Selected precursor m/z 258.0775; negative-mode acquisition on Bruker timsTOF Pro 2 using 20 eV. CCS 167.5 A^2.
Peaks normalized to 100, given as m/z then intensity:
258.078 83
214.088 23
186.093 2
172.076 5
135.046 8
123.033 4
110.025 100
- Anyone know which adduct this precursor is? [M-H]-
- Identify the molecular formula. C14H13NO4
- Enter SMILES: O=C(O)c1ccc(CCNC(=O)c2ccco2)cc1
